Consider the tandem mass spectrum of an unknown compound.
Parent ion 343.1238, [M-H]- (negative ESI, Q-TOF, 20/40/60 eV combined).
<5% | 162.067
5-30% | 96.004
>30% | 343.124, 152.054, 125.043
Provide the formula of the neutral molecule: C17H20N4O2S. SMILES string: c1(C2CCCC2)ncsc1C(=O)Nc1cc(C(=O)N(C)C)ccn1.
